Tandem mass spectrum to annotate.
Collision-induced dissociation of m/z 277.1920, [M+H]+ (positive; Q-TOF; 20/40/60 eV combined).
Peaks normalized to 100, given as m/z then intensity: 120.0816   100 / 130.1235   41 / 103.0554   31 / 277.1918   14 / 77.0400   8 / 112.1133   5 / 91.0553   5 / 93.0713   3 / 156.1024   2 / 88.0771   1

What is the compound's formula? C16H24N2O2. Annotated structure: CCC1CN(C(=O)C(N)Cc2ccccc2)CC(C)O1. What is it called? 2-amino-1-(2-ethyl-6-methylmorpholin-4-yl)-3-phenylpropan-1-one.
